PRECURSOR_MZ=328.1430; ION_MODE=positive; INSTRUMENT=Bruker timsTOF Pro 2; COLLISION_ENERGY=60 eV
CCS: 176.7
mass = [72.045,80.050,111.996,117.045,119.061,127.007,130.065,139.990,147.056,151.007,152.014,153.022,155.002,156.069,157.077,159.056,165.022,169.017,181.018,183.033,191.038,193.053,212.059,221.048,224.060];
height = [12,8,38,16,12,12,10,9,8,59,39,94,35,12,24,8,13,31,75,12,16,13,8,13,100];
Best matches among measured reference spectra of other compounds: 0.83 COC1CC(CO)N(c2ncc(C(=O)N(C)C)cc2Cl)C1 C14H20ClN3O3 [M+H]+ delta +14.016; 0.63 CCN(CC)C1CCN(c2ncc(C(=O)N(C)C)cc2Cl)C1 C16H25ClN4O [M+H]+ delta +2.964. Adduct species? [M+H]+. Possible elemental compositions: C14H14FN9 (+0.3 ppm), C15H22ClN3O3 (+2.3 ppm), C13H18F5N3O (-3.9 ppm), C11H26N3O4PS (-7.5 ppm), C12H26ClN3O3S (-8.0 ppm); 43 CHNOPSFCl formulas within 10 ppm. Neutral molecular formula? C15H22ClN3O3. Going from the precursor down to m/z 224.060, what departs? C5H12O2. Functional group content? amide; methoxy; pyridine; pyrrolidine; aryl chloride. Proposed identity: 5-chloro-6-[(2S,4R)-4-methoxy-2-(methoxymethyl)pyrrolidin-1-yl]-N,N-dimethylpyridine-3-carboxamide. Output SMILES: O=C(c1cnc(N2CC(OC)CC2COC)c(Cl)c1)N(C)C.
